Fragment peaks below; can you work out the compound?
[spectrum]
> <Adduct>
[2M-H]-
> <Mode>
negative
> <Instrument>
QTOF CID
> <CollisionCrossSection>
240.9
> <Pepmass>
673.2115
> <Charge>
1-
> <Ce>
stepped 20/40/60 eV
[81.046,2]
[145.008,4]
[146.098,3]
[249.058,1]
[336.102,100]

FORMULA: C15H19N3O4S
SMILES: CCC(Cc1ccc(NS(=O)(=O)c2ccn(C)n2)cc1)C(=O)O
NAME: 2-{[4-(1-methyl-1H-pyrazole-3-sulfonamido)phenyl]methyl}butanoic acid
